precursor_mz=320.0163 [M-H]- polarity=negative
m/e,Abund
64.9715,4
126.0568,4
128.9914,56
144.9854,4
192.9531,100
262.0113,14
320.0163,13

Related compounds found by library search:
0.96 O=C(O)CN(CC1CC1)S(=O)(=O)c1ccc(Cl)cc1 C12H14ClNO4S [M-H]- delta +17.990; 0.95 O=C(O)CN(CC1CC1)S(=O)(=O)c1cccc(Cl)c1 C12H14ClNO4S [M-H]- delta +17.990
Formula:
C12H13ClFNO4S
Annotate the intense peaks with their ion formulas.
262.0113 C10H10ClFNO2S-, 192.9531 C6H3ClFO2S-, 128.9914 C6H3ClF-, 64.9715 HO2S-
What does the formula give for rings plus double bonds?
6
Which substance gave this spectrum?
2-[N-(cyclopropylmethyl)-2-chloro-5-fluorobenzenesulfonamido]acetic acid
Elucidated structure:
O=C(O)CN(CC1CC1)S(=O)(=O)c1cc(F)ccc1Cl
Instrument:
Bruker timsTOF Pro 2
Which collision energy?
stepped 20/40/60 eV
Collision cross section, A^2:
165.9
